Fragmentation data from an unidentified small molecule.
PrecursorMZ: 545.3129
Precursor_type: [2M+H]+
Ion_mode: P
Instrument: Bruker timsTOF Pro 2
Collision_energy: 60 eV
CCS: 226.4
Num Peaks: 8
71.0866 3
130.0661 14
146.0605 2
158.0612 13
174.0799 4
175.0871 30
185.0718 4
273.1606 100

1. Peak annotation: 273.1606 C16H21N2O2+; 185.0718 C11H9N2O+; 175.0871 C10H11N2O+; 174.0799 C10H10N2O+; 158.0612 C10H8NO+; 130.0661 C9H8N+
2. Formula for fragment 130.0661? C9H8N+
3. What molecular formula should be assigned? C16H20N2O2
4. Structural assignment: c1cccc2[nH]c(=O)cc(CNC(=O)C(C)(C)CC)c12
